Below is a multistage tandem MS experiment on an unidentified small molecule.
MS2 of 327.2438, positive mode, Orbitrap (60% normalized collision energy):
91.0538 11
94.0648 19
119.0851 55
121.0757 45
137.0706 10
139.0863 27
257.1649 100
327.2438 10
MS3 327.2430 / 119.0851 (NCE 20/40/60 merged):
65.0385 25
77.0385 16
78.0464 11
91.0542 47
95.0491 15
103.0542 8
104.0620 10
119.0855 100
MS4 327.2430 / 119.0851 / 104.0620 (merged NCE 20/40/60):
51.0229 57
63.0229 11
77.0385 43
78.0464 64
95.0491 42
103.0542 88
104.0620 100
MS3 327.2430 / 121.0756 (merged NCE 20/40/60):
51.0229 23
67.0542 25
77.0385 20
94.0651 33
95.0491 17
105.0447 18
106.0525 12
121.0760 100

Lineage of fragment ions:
C21H31N2O+, minus C12H20N2O gives C9H11+, minus CH3 gives C8H8+
C21H31N2O+, minus C14H22O gives C7H9N2+
adduct: [M+H]+
formula: C21H30N2O
class: Ethers
smiles: CCC(CC)Nc1cc(C)nc(Oc2c(C)cc(C)cc2C)c1C
